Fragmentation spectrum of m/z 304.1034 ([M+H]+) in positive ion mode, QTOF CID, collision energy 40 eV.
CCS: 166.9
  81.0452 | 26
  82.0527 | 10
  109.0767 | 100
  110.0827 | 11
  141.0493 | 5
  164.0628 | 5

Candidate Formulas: C9H17F3N3O3P (+0.5 ppm), C9H18FNO9 (-1.4 ppm), C14H14FN5S (+2.4 ppm), C8H16F3N5O2S (-5.1 ppm), C16H15ClFN3 (+7.5 ppm); 42 CHNOPSFCl formulas within 10 ppm
Formula: C14H14FN5S
Groups: thioether; benzene ring; imidazole; aryl fluoride
Smiles: CCn1ccnc1CSc1nnc(-c2ccccc2F)[nH]1
